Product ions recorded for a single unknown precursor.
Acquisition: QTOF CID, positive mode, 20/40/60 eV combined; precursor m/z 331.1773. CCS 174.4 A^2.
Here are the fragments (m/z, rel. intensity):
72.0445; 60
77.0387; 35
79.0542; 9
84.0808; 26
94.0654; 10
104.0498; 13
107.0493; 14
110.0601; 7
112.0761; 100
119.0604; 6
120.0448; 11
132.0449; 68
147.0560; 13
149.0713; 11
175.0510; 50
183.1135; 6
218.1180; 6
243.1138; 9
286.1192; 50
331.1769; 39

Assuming [M+H]+, what neutral mass results? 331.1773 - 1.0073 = 330.1700 Da.
Within 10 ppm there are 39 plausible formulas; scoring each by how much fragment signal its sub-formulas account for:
C10H22N10OS +0.4 ppm, 99%
C17H22N4O3 +2.5 ppm, 100%
C12H23ClN8O +5.1 ppm, 83%
C11H23N8O2P +5.6 ppm, 90%
Candidate C17H22N4O3 preferred (+2.5 ppm, RDBE 9); candidates such as C10H22N10OS achieve the same coverage only with more heteroatom kinds.
Candidate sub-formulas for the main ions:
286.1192 C15H16N3O3+, loss of dimethylamine or ethylamine (C2H7N)
175.0510 C9H7N2O2+, loss of C8H16N2O
132.0449 C8H6NO+, loss of C9H17N3O2
112.0761 C6H10NO+, loss of C11H13N3O2
84.0808 C5H10N+, loss of C12H13N3O3; tetrahydropyridinium (piperidine type)
77.0387 C6H5+, loss of C11H18N4O3; phenyl
72.0445 C3H6NO+, loss of C14H17N3O2
Substructures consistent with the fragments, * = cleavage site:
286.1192 *C(=O)N1CCC(c2nc(COc3ccccc3)no2)CC1
175.0510 *c1nc(COc2ccccc2)no1
112.0761 *C(=O)N1CCC(*)CC1
84.0808 *C1CCN(*)CC1
Conclusion: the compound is CN(C)C(=O)N1CCC(c2nc(COc3ccccc3)no2)CC1, formula C17H22N4O3.
